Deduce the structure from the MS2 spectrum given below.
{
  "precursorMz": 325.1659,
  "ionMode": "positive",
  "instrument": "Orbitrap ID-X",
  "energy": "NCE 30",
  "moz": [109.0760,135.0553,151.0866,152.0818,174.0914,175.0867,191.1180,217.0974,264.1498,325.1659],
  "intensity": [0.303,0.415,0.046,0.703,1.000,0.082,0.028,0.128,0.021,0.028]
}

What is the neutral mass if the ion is [M+H]+? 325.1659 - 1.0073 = 324.1586 Da.
Q: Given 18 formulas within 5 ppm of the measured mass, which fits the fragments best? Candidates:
C18H20N4O2 0.0 ppm, 100%
C15H21FN4O3 -3.5 ppm, 99%
C11H17FN10O +4.8 ppm, 95%
Fragment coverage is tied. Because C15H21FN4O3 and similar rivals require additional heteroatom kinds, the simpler C18H20N4O2 is chosen (0.0 ppm; RDBE 11).
Fragment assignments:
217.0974 C12H13N2O2+, loss of C6H8N2
174.0914 C11H12NO+, loss of C7H9N3O
152.0818 C7H10N3O+, loss of C11H11NO
135.0553 C7H7N2O+, loss of C11H14N2O
109.0760 C6H9N2+, loss of C12H12N2O2
Parts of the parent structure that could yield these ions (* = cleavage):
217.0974 *C(=O)NC1CC(=O)N(c2ccc(C)cc2)C1
174.0914 *C1CC(=O)N(c2ccc(C)cc2)C1
152.0818 *NC(=O)Nc1cccc(C)n1
135.0553 *C(=O)Nc1cccc(C)n1
It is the C18H20N4O2 compound drawn as n1c(C)cccc1NC(=O)NC1CC(=O)N(c2ccc(C)cc2)C1.
